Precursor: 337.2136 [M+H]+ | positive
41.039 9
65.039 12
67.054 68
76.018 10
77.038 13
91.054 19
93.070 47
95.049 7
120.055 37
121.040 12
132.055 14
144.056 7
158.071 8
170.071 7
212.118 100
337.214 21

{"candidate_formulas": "C19H24N6 (+0.2 ppm), C11H25F5N6 (+0.7 ppm), C17H33ClO4 (-1.2 ppm); 13 CHNOPSFCl formulas within 5 ppm", "formula": "C19H24N6", "fragments": "212.118 C13H14N3+, 93.070 C7H9+, 67.054 C5H7+", "groups": "nitrile, pyridine, piperidine, pyrrolidine", "smiles": "CC(C)(C)c1cn(C2CC3CCC(C2)N3c2cccc(C#N)n2)nn1", "instrument": "Orbitrap ID-X, MSn scans merged into one pseudo-MS2", "collision_energy": "NCE 20/30/40/60 merged"}
